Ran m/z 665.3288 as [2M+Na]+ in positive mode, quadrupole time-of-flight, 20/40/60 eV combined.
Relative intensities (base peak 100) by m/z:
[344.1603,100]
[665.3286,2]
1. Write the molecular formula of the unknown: C17H19N7
2. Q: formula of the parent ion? C34H38N14Na+
3. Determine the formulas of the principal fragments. 344.1603 C17H19N7Na+
